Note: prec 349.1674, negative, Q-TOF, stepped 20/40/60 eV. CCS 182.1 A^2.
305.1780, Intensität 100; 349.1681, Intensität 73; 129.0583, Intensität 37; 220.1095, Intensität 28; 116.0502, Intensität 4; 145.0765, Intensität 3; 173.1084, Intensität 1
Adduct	[M-H]-
Candidate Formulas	C20H22N4O2 (+1.1 ppm), C9H25ClF2N8O2 (-2.9 ppm), C17H28F2O3S (+5.6 ppm), C10H25F3N6O2S (+10.0 ppm); 48 CHNOPSFCl formulas within 10 ppm
Formula	C20H22N4O2
Precursor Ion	C20H21N4O2-
Smiles	OC(=O)c1cccnc1CN1CCN(Cc2cc3ccccc3[nH]2)CC1
Name	2-({4-[(1H-indol-2-yl)methyl]piperazin-1-yl}methyl)pyridine-3-carboxylic acid
